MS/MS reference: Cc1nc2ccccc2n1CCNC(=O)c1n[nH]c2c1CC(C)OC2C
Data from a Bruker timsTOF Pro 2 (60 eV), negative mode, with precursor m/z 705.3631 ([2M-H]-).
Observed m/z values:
{mz 308.1534 intensity 0.052 / mz 220.1085 intensity 0.119 / mz 131.0621 intensity 1.000}
Collision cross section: 274.1
